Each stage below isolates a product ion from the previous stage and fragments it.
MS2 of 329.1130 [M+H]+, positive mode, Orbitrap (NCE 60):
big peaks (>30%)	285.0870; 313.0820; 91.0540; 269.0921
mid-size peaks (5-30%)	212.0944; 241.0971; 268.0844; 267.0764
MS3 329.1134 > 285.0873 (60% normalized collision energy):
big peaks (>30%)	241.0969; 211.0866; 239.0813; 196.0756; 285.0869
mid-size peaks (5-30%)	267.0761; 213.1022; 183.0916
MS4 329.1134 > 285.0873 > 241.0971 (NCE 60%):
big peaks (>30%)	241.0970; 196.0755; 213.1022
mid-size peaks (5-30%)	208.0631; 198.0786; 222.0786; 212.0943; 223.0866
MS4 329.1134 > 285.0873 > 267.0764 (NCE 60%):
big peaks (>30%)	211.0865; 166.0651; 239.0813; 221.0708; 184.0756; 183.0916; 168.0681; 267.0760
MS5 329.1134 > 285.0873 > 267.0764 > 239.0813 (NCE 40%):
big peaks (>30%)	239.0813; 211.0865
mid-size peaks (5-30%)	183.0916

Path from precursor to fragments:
C17H17N2O5+ -(C2H4O)-> C15H13N2O4+ -(CO2)-> C14H13N2O2+
C17H17N2O5+ -(C2H4O)-> C15H13N2O4+ -(H2O)-> C15H11N2O3+ -(CO)-> C14H11N2O2+
Assigned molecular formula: C17H16N2O5. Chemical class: Diazanaphthalenes / Naphthyridines. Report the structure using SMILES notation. COc1cc2nc(O)c3c(C)nc(C)c(C(=O)O)c3c2cc1OC. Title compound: 8,9-dimethoxy-2,4-dimethyl-5-oxo-5,6-dihydrobenzo[c][2,7]naphthyridine-1-carboxylic acid.
